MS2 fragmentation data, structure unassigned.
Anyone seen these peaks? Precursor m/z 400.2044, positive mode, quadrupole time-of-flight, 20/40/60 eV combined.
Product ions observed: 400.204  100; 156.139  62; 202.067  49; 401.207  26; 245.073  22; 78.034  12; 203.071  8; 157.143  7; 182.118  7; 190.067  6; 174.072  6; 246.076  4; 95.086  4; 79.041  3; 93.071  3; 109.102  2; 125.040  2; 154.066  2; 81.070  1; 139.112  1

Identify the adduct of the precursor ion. [M+H]+
What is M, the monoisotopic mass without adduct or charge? 399.1958
Q: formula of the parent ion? C22H27FN3O3+
Note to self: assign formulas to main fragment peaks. 245.073 C13H10FN2O2+, 202.067 C12H9FNO+, 190.067 C11H9FNO+, 156.139 C9H18NO+, 78.034 C5H4N+
m/z 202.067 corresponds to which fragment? C12H9FNO+
Interpret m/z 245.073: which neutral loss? C9H17NO
Give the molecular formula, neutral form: C22H26FN3O3
What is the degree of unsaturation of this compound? 11
Can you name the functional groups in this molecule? urea; benzene ring; pyridine; pyrrolidine; aryl fluoride
Which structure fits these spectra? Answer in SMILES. O=C(NCc1ccc(Oc2cccnc2)c(F)c1)N1CCC(C2CCOCC2)C1
